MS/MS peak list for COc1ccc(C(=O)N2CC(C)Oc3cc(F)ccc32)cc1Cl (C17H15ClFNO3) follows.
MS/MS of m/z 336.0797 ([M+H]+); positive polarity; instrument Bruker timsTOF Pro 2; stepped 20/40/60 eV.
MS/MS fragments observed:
m/z 77.039, intensità 0.09; m/z 111.000, intensità 0.10; m/z 113.016, intensità 0.02; m/z 125.987, intensità 0.11; m/z 141.011, intensità 0.08; m/z 166.067, intensità 0.03; m/z 169.006, intensità 1.00; m/z 336.081, intensità 0.30
CCS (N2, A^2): 175.3
